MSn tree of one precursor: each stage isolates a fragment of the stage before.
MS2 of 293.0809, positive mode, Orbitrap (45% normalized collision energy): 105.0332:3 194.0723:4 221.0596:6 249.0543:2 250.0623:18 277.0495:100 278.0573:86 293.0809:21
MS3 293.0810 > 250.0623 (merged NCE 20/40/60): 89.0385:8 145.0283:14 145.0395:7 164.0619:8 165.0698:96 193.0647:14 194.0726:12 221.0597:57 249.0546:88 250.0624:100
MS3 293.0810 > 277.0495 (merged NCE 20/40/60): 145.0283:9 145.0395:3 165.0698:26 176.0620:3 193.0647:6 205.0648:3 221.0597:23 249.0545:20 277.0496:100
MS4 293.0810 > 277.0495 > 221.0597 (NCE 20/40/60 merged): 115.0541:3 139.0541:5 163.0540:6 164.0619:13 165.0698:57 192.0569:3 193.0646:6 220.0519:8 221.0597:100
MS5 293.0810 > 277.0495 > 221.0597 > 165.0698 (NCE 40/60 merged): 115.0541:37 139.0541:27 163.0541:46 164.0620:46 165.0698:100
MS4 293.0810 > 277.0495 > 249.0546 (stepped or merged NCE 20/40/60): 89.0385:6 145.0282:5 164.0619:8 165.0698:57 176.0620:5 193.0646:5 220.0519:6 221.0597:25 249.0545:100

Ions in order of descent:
C18H13O4+ -(C2H3O)-> C16H10O3+
C18H13O4+ -(CH4)-> C17H9O4+ -(C2O2)-> C15H9O2+ -(C2O2)-> C13H9+
C18H13O4+ -(CH4)-> C17H9O4+ -(CO)-> C16H9O3+
{"adduct": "[M+H]+", "formula": "C18H12O4", "name": "Karanjin", "smiles": "COc1c(-c2ccccc2)oc2c(ccc3occc32)c1=O", "main_family": "Fabaceae"}
